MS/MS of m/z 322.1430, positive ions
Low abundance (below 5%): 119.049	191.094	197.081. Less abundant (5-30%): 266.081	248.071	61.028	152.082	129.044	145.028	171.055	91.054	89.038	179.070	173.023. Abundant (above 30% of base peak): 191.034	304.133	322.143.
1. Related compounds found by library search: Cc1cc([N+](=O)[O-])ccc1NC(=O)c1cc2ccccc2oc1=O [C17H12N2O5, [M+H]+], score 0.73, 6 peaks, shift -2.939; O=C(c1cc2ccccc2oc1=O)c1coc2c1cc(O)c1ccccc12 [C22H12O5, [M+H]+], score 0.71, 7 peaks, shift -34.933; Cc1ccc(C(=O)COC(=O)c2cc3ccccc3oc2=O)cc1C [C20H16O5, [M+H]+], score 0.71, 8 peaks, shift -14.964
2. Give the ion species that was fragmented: [M+H]+
3. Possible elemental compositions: C14H20N5O2P (+0.8 ppm), C20H19NO3 (-2.4 ppm), C12H21ClFN5O2 (-3.3 ppm), C13H24NO6P (+5.0 ppm); 21 CHNOPSFCl formulas within 5 ppm
4. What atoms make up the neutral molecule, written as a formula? C20H19NO3
5. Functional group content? amide, benzene ring
6. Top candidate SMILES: c1(C(=O)Nc2ccc(C(C)CC)cc2)cc2ccccc2c(=O)o1
7. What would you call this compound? N-(4-sec-butylphenyl)-1-oxo-1H-isochromene-3-carboxamide
8. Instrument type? Orbitrap ID-X
9. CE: stepped or merged NCE 20/30/60
